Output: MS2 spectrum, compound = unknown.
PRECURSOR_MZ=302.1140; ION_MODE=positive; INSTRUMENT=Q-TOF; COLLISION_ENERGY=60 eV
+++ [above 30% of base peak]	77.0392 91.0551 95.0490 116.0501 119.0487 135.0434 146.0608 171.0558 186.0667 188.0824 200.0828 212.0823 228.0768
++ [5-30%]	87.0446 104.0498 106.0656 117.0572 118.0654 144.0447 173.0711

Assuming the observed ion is [M+H]+, M is 302.1140 - 1.0073 = 301.1067 Da.
Within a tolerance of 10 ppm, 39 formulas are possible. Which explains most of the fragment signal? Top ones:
C15H15N3O4 +1.6 ppm, 100%
C9H16N7O3P +5.0 ppm, 100%
C13H12FN7O -6.7 ppm, 97%
C15H15F4NO -7.5 ppm, 82%
C15H16ClN5 -9.0 ppm, 93%
Parsimony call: C15H15N3O4 (+1.6 ppm, RDBE 10) beats C9H16N7O3P, which covers the fragments equally but needs more heteroatom kinds.
Reading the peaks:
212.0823 C12H10N3O+, loss of C3H6O3
200.0828 C11H10N3O+, loss of C4H6O3
188.0824 C10H10N3O+, loss of C5H6O3
186.0667 C10H8N3O+, loss of C5H8O3
171.0558 C10H7N2O+, loss of C5H9NO3
95.0490 C6H7O+, loss of C9H9N3O3
77.0392 C6H5+, loss of C9H11N3O4; phenyl
Which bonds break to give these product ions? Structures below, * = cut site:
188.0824 *Nc1ncc(Oc2ccccc2)cn1
186.0667 *Nc1ncc(Oc2ccccc2)cn1
171.0558 *c1ncc(Oc2ccccc2)cn1
95.0490 *Oc1ccccc1
The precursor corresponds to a C15H15N3O4 species with structure O=C(Nc1ncc(Oc2ccccc2)cn1)C1COCCO1.
